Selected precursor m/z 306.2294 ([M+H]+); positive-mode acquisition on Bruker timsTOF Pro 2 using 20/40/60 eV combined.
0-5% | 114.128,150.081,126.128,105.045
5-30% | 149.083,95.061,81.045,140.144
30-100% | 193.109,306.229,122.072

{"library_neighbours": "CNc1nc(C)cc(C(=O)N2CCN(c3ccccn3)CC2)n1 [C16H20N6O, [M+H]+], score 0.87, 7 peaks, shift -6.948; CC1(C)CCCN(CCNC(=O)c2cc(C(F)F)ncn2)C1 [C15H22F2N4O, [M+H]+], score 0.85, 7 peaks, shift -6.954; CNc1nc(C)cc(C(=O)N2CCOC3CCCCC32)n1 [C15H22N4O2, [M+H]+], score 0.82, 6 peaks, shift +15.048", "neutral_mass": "305.2216", "formula": "C16H27N5O", "smiles": "CCC1CCCCN1CCNC(=O)c1cc(C)nc(NC)n1"}
